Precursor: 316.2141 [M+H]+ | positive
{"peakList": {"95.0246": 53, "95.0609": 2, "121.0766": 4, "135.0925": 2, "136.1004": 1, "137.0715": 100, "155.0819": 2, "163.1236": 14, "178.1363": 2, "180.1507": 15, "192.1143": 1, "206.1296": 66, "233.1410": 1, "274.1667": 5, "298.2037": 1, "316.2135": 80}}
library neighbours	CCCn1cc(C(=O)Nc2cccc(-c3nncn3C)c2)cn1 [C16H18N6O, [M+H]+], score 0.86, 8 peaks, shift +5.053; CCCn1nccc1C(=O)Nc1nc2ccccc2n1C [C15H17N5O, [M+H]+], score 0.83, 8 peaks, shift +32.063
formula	C17H25N5O
fragments	206.1296 C11H16N3O+, 137.0715 C7H9N2O+, 95.0246 C4H3N2O+
rdbe	8
smiles	n1cn(C(C)C)cc1C(=O)N1CCCC(Cc2nccn2C)C1
name	3-[(1-methyl-1H-imidazol-2-yl)methyl]-1-[1-(propan-2-yl)-1H-imidazole-4-carbonyl]piperidine
instrument	Bruker timsTOF Pro 2
collision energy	40 eV
